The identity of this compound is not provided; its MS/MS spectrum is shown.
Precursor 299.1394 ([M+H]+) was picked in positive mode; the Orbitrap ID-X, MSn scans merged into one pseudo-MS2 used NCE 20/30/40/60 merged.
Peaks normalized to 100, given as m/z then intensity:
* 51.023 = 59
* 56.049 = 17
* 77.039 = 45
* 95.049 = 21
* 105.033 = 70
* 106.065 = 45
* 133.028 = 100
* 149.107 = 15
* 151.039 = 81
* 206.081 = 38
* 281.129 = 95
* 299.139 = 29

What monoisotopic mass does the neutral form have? 298.1317
Annotated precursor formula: C17H19N2O3+
Major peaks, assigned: 281.129 C17H17N2O2+; 206.081 C11H12NO3+; 151.039 C8H7O3+; 133.028 C8H5O2+; 106.065 C7H8N+; 105.033 C7H5O+; 77.039 C6H5+; 51.023 C4H3+
Fragment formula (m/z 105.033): C7H5O+
Which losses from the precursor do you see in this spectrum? H2O (water) to 281.129
Which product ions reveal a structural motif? 105.033 = benzoyl, 77.039 = phenyl
Give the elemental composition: C17H18N2O3
Q: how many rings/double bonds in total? 10
Annotated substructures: carboxylic acid; tertiary amine; benzene ring; pyridine
SMILES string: O=C(O)c1cccc2c1OCCN(CCc1cccnc1)C2
